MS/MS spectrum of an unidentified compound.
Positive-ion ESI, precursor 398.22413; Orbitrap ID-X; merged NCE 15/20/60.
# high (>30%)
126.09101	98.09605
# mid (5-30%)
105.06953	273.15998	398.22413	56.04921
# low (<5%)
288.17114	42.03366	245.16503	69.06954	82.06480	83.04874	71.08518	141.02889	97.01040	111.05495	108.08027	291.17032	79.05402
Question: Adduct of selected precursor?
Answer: [M+H]+
Question: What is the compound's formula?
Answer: C23H28FN3O2
Question: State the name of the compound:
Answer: N1-(3-FLUORO-4-METHYLPHENYL)-4-METHYL-N4-[(4-METHYLPHENYL)METHYL]PIPERIDINE-1,4-DICARBOXAMIDE
Question: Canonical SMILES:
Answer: c1cc(CNC(=O)C2(C)CCN(C(=O)Nc3ccc(C)c(F)c3)CC2)ccc1C
